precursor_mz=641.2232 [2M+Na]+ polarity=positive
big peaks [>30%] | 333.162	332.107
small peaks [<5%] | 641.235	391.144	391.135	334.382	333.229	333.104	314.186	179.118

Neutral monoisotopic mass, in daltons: 309.1176. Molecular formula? C16H17F2NO3. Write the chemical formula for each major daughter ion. 332.107 C16H17F2NNaO3+. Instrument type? Bruker timsTOF Pro 2. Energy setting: 20 eV. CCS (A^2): 244.3.
